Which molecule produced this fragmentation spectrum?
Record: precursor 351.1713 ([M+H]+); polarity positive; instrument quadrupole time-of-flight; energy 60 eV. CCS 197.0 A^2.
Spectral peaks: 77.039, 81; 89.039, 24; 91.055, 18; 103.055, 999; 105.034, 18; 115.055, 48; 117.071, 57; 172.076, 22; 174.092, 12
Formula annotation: C21H22N2O3
Best-matching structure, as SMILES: COCc1ccc(NC(=O)CCc2nc(C)c(-c3ccccc3)o2)cc1
